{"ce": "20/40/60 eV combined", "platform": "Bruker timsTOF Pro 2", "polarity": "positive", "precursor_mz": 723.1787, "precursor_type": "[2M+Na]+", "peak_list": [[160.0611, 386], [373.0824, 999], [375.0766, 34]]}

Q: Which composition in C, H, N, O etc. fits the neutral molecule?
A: C16H18N2O5S
Q: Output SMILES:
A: Cc1c(C)cc(S(=O)(=O)Nc2c(C)ccn(C)c2=O)cc1C(=O)O
